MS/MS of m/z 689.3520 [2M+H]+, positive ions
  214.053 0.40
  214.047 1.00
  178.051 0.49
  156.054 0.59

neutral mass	344.1736
formula	C19H24N2O4
smiles	c1ccc(C(=O)Nc2cccc(C(=O)NCC(CC)(CC)OC)c2)o1
instrument	Bruker timsTOF Pro 2
collision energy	60 eV
ccs	252.1
